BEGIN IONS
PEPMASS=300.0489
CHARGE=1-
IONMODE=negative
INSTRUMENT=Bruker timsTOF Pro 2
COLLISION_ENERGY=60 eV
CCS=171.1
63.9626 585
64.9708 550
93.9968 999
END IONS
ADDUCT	[M-H]-
FORMULA	C11H15N3O3S2
GROUPS	amide; sulfonamide; thioether; pyridine
SMILES	CNS(=O)(=O)c1ccc(C(=O)NCC2CSC2)cn1
NAME	6-(methylsulfamoyl)-N-[(thietan-3-yl)methyl]pyridine-3-carboxamide
